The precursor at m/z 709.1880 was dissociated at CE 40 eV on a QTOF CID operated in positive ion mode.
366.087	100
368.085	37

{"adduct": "[2M+Na]+", "formula": "C16H19ClFNO4", "fragments": "366.087 C16H19ClFNNaO4+"}
